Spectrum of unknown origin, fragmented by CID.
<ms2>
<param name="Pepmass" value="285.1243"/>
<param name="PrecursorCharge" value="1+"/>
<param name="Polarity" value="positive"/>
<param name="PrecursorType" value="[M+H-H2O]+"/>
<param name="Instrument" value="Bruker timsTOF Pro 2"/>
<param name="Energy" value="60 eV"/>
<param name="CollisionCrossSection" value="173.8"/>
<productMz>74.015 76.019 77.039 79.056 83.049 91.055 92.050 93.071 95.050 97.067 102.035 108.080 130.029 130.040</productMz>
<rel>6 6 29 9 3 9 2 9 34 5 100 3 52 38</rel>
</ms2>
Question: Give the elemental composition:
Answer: C16H18N2O4
Question: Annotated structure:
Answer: N#Cc1ccc(C(=O)NCC(C(=O)O)C2CCOCC2)cc1
